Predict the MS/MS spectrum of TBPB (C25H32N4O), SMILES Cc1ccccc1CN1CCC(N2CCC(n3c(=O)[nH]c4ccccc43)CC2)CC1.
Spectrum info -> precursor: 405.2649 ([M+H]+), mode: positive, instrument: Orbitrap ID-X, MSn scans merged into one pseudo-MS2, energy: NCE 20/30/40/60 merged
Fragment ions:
masses <- c(105.070, 188.143, 95.049, 79.054, 103.054, 51.023, 405.265, 77.039)
heights <- c(100, 48, 22, 16, 16, 15, 8, 6)
